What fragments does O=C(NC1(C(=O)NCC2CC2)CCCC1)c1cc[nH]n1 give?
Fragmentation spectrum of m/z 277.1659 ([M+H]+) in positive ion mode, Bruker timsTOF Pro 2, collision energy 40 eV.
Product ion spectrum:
84.0818/93  95.0254/39  112.0517/15  178.0985/100
CCS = 246.5
